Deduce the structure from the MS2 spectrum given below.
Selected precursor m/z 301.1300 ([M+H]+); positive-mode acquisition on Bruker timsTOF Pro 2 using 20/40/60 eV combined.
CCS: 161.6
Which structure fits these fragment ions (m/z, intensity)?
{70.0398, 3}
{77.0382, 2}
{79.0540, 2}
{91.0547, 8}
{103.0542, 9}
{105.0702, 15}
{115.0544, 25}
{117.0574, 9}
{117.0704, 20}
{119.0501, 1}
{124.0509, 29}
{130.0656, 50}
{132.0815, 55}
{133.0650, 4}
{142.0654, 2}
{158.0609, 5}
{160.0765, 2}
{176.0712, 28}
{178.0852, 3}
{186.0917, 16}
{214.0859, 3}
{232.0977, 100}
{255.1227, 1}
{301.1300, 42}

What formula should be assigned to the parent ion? C15H17N4O3+. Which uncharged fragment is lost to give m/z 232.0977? C2H3N3. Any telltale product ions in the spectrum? 91.0547 = benzyl/tropylium. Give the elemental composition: C15H16N4O3. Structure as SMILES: O=C(O)C1CN(C(=O)CCn2cncn2)Cc2ccccc21.
